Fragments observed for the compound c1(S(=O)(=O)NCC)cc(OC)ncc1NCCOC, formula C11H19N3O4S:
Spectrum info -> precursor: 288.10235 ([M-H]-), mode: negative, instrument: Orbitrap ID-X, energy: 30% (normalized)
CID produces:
above 30% of base peak: 148.05112, 153.06645, 215.04890 [C8H11N2O3S-], 288.10217 [C11H18N3O4S-]
5-30%: 63.96204 [O2S-], 64.96972 [HO2S-], 123.05605 [C6H7N2O-], 150.07932 [C8H10N2O-], 151.08676 [C8H11N2O-], 162.06653, 165.10443, 190.09796, 192.11340, 201.03314 [C7H9N2O3S-], 256.07468 [C10H14N3O3S-], 273.07907 [C10H15N3O4S-]
